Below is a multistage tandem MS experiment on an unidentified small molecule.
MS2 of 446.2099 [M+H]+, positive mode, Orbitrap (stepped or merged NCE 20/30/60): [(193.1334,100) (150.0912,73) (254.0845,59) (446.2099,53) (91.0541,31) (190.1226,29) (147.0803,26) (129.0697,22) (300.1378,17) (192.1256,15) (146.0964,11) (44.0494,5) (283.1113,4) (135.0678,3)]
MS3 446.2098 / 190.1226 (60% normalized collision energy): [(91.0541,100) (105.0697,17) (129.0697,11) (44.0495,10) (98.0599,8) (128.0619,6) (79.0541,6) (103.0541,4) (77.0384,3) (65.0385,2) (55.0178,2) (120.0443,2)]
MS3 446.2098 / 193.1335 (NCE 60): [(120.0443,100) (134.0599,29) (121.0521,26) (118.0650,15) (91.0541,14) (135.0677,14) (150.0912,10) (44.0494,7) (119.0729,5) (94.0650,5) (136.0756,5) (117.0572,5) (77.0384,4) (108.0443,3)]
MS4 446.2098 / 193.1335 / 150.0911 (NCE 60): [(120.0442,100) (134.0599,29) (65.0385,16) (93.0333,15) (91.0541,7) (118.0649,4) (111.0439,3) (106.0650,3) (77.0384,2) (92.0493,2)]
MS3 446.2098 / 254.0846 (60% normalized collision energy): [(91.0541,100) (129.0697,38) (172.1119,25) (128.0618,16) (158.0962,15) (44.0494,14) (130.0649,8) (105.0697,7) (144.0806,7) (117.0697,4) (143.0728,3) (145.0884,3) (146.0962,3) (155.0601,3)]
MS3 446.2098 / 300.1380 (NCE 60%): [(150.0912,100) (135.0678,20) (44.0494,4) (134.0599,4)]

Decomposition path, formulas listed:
C23H32N3O4S+, minus C11H16N2O3S gives C12H16NO+
C23H32N3O4S+, minus C12H15NO3S gives C11H17N2O+, minus C2H5N gives C9H12NO+
C23H32N3O4S+, minus C11H16N2O gives C12H16NO3S+
formula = C23H31N3O4S
smiles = c1ccccc1CCCC(=O)NCCS(=O)(=O)N1CCN(c2ccccc2OC)CC1
